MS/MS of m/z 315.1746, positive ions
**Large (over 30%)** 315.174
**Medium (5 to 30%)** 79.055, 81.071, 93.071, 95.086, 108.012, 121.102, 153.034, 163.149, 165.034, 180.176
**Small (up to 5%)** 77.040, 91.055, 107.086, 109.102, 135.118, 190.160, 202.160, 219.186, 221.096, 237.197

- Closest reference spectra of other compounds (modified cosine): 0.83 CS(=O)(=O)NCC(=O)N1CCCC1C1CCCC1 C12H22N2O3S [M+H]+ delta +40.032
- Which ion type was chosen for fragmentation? [M+H]+
- State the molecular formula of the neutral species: C15H26N2O3S
- Exercise: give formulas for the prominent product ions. 180.176 C12H22N+; 163.149 C12H19+; 81.071 C6H9+
- Suggested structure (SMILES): CS(=O)(=O)NCC(=O)N1CCCC1CC1CC2CCC1C2
- MS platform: Bruker timsTOF Pro 2
- CE: stepped 20/40/60 eV
- CCS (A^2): 177.1
